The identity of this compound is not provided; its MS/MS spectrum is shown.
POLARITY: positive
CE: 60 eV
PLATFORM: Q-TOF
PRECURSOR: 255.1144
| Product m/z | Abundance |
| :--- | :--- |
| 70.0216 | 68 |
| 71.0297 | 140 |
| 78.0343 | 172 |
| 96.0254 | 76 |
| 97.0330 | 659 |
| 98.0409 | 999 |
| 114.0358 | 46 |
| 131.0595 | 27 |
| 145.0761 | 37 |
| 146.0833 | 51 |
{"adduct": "[M+H]+", "neutral_mass": "254.1067", "precursor_ion": "C12H16FN2O3+", "fragments": "98.0409 C5H5FN+, 97.0330 C5H4FN+, 96.0254 C5H3FN+, 78.0343 C5H4N+", "formula": "C12H15FN2O3", "name": "(2S,3S)-2-[(3-fluoropyridin-4-yl)formamido]-3-methylpentanoic acid", "smiles": "CCC(C)C(NC(=O)c1ccncc1F)C(=O)O"}
